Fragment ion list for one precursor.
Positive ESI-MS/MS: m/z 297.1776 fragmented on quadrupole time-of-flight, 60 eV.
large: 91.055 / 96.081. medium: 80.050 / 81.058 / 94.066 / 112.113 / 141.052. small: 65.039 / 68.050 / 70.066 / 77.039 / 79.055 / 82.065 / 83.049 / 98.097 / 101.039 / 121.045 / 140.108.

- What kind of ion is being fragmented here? [M+H]+
- Formula: C16H22F2N2O
- Can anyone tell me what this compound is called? N-(2,2-difluoro-1-phenylethyl)-2-(1-methylpiperidin-4-yl)acetamide
- SMILES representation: CN1CCC(CC(=O)NC(c2ccccc2)C(F)F)CC1
